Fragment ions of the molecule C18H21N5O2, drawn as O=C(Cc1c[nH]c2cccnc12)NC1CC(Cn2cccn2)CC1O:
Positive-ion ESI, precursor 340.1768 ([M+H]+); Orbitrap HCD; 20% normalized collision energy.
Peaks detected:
major (over 30%) | 159.0551 [C9H7N2O+], 340.1762 [C18H22N5O2+]
moderate (5 to 30%) | 69.0446 [C3H5N2+], 131.0603 [C8H7N2+], 147.0915 [C9H11N2+], 158.0711 [C9H8N3+], 165.1021 [C9H13N2O+], 176.0818 [C9H10N3O+], 322.1658 [C18H20N5O+]
minor (up to 5%) | 79.0541 [C6H7+], 182.1287 [C9H16N3O+]
